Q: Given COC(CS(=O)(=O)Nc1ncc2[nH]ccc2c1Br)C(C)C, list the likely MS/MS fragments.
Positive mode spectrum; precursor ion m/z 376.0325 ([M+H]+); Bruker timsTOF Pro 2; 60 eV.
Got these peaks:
Tall:
105.045 / 131.048 / 132.056 [C7H6N3+] / 133.063 / 210.974
Medium:
104.037 / 106.054 / 146.035 / 179.015 / 182.955 / 183.962 / 194.956 [C7H4BrN2+] / 209.966 [C7H5BrN3+]
Short:
78.034 / 80.049 / 87.081 [C5H11O+] / 116.037 [C7H4N2+]
CCS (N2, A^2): 174.2
